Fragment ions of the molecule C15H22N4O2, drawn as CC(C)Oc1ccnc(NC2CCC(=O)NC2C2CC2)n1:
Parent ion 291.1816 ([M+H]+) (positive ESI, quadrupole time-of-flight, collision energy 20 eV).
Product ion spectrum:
112.0513[5] <C4H6N3O+>
138.0919[4] <C8H12NO+>
204.1137[2] <C11H14N3O+>
232.1093[100] <C12H14N3O2+>
249.1350[65] <C12H17N4O2+>
291.1827[18] <C15H23N4O2+>
CCS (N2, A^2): 176.1
